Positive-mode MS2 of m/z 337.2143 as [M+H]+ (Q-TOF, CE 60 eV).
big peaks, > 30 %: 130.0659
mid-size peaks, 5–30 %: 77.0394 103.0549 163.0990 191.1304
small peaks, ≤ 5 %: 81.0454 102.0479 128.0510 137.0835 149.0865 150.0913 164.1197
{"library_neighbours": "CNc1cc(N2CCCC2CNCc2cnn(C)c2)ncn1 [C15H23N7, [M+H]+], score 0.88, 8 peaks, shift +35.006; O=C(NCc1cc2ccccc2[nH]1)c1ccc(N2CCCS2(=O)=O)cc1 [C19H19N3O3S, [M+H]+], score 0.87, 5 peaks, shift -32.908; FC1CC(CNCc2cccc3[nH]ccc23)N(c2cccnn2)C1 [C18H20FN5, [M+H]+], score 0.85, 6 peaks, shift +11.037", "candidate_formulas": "C19H24N6 (+2.3 ppm), C18H28N2O4 (+6.3 ppm), C15H30ClFN4O (-6.5 ppm), C17H34Cl2N2 (-8.6 ppm), C12H29N6O3P (+9.4 ppm); 25 CHNOPSFCl formulas within 10 ppm", "formula": "C19H24N6", "fragments": "191.1304 C10H15N4+; 163.0990 C8H11N4+; 137.0835 C6H9N4+; 130.0659 C9H8N+; 81.0454 C4H5N2+; 77.0394 C6H5+", "rdbe": "11", "name": "6-[2-({[(1H-indol-5-yl)methyl]amino}methyl)pyrrolidin-1-yl]-N-methylpyrimidin-4-amine", "smiles": "CNc1cc(N2CCCC2CNCc2ccc3[nH]ccc3c2)ncn1"}
